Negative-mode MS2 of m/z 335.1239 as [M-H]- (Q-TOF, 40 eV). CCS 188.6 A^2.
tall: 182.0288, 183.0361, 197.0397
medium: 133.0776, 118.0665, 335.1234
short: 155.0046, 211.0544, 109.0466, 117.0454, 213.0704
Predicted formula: C17H21FN2O2S. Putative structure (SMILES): Cc1ccc(F)cc1CN(C)C(C)c1ccc(S(N)(=O)=O)cc1.
